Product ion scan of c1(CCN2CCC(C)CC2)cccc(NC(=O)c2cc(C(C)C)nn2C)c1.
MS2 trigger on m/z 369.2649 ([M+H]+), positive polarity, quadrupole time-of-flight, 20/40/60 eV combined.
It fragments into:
big peaks: 112.1125 [C7H14N+] 369.2653 [C22H33N4O+]
mid-size peaks: 70.0652 [C4H8N+] 151.0872 [C8H11N2O+]
small peaks: 83.0605 [C4H7N2+] 125.1077 [C7H13N2+] 128.0499 [C9H6N+] 146.0606 [C9H8NO+] 228.1134 [C13H14N3O+] 270.1601 [C16H20N3O+]
CCS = 198.2
